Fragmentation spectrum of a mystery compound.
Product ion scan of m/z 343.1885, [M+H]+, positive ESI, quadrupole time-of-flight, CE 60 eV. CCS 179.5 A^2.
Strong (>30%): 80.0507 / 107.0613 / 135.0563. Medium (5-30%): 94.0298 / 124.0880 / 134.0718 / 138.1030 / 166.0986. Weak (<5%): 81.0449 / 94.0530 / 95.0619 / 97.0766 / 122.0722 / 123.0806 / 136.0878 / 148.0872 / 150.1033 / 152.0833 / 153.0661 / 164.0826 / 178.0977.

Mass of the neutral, [M+H]+ basis: 343.1885 - 1.0073 = 342.1812 Da
Mass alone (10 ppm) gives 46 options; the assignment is C17H22N6O2, error +2.3 ppm, RDBE 10.
Explained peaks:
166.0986 C8H12N3O+, loss of C9H11N3O
138.1030 C7H12N3+, loss of C10H11N3O2
135.0563 C7H7N2O+, loss of C10H16N4O
134.0718 C7H8N3+, loss of C10H15N3O2
107.0613 C6H7N2+, loss of C11H16N4O2
94.0298 C5H4NO+, loss of C12H19N5O
80.0507 C5H6N+, loss of C12H17N5O2
Suggested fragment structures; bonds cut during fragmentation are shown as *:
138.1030 *C(*)c1ccnc(N(C)C)n1
135.0563 *C(=O)c1cnc(C)nc1C
134.0718 *C(*)c1ccnc(N(C)C)n1
107.0613 *c1cnc(C)nc1C
The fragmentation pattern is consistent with Cc1ncc(C(=O)N2CCOC(c3ccnc(N(C)C)n3)C2)c(C)n1, formula C17H22N6O2.
